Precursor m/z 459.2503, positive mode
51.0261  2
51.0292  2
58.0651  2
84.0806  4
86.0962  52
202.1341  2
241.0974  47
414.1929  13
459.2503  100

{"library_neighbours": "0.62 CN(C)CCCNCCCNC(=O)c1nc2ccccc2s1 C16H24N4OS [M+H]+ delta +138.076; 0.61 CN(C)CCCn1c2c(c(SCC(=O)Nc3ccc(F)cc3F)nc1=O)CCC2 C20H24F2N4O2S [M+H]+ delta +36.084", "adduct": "[M+H]+", "formula": "C26H30N6O2", "neutral_losses": "C2H7N (dimethylamine or ethylamine) to 414.1929", "smiles": "CC1CCNC(=O)c2cc3ccc(C(=O)Nc4nc5ccccc5n4CCCN(C)C)cc3n21", "instrument": "Orbitrap ID-X", "collision_energy": "20% (normalized)"}
